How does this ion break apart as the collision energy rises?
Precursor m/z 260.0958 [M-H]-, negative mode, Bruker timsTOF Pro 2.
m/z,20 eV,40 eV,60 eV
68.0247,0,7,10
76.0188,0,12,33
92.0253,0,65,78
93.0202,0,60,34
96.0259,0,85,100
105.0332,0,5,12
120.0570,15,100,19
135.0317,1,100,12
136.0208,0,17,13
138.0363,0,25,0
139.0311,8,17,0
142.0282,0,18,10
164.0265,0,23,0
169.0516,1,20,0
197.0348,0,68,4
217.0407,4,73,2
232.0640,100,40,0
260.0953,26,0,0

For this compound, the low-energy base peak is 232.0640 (C10H7FN5O-) and the high-energy base peak is 96.0259 (C5H3FN-).
Annotate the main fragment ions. 232.0640 C10H7FN5O-, 217.0407 C9H4FN5O-, 197.0348 C9H3N5O-, 139.0311 C6H4FN2O-, 136.0208 C7H3FNO-, 135.0317 C5H3N4O-, 120.0570 C6H6N3-, 96.0259 C5H3FN-. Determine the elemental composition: C12H12FN5O. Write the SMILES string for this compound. O=C(NC1(c2nnc[nH]2)CCC1)c1cncc(F)c1. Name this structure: 5-fluoro-N-[1-(4H-1,2,4-triazol-3-yl)cyclobutyl]pyridine-3-carboxamide.
